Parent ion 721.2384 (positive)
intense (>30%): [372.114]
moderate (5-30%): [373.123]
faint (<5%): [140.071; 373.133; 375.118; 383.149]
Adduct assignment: [2M+Na]+
Assigned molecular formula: C17H17F2N3O3
RDBE: 10
Output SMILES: CNC(=O)C12CCOCC1CN(C(=O)c1c(F)cc(C#N)cc1F)C2
Instrument: Bruker timsTOF Pro 2
CE: stepped 20/40/60 eV
